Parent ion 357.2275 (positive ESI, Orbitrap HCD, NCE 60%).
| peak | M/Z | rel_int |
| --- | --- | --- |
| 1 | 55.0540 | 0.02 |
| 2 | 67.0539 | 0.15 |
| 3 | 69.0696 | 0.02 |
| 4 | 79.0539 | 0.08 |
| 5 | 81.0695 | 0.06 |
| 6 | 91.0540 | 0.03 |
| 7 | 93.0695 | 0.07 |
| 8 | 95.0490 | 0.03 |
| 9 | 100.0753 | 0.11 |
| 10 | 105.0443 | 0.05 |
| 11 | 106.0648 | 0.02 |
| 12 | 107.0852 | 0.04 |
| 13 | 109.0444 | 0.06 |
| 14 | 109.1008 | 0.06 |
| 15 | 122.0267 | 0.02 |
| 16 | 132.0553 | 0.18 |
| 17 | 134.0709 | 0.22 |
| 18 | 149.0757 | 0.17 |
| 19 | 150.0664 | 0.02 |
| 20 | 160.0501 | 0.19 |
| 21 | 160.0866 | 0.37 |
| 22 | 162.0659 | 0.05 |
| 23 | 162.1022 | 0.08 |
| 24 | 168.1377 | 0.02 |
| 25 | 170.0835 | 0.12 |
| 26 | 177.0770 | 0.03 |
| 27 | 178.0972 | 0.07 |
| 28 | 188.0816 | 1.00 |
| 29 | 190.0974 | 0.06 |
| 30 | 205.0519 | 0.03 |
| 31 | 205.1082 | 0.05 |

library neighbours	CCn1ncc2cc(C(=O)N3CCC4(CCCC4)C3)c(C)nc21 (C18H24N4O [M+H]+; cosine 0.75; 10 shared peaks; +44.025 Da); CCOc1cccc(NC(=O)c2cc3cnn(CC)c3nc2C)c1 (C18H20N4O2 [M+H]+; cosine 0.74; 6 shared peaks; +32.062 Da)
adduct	[M+H]+
neutral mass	356.2212
candidate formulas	C15H29ClN8 (-0.4 ppm), C20H28N4O2 (-2.8 ppm), C16H24N10 (+4.7 ppm); 20 CHNOPSFCl formulas within 5 ppm
formula	C20H28N4O2
fragments	188.0816 C10H10N3O+, 160.0866 C9H10N3+, 160.0501 C8H6N3O+, 134.0709 C7H8N3+, 132.0553 C7H6N3+, 100.0753 C5H10NO+, 79.0539 C6H7+, 67.0539 C5H7+
rdbe	9
groups	amide, pyridine, pyrazole
smiles	CCn1ncc2cc(C(=O)NC3CCC4(CCOCC4)CC3)c(C)nc21
